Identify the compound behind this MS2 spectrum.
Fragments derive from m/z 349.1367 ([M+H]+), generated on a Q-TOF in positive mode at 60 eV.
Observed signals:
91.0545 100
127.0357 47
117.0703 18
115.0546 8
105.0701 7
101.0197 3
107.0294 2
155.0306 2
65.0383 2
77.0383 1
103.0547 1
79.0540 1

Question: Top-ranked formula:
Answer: C18H18F2N2O3
Question: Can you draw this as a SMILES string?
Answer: O=C(NC(CO)Cc1ccccc1)NC1COc2cc(F)cc(F)c21
